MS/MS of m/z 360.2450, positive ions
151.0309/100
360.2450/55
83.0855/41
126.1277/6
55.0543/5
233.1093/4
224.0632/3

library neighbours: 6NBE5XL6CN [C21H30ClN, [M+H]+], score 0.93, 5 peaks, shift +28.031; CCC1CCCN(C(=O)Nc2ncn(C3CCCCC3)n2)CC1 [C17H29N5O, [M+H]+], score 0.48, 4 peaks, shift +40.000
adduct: [M+H]+
neutral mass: 359.2380
formula: C23H34ClN
groups: tertiary amine; benzene ring; aryl chloride
smiles: CCN(CC=Cc1ccc(C2CCCCC2)c(Cl)c1)C1CCCCC1
instrument: Orbitrap ID-X
collision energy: NCE 20
